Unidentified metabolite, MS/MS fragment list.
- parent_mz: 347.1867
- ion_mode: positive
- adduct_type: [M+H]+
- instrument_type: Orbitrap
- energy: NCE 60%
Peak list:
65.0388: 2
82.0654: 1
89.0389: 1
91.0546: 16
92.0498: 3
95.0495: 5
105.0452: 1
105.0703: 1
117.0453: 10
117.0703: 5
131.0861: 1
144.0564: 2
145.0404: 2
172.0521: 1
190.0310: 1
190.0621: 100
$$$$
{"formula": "C21H22N4O", "groups": "amide; benzene ring; piperidine", "smiles": "O=C(c1ncn(-c2ccccc2)n1)N1CCC(Cc2ccccc2)CC1"}
